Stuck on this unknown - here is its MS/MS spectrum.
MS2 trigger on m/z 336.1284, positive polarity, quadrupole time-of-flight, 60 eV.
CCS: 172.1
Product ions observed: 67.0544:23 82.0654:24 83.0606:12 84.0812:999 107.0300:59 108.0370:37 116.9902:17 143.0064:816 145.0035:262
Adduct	[M+H]+
Formula	C17H19ClFN3O
Smiles	Cc1cnn(C2CCCN(C(=O)Cc3c(F)cccc3Cl)C2)c1
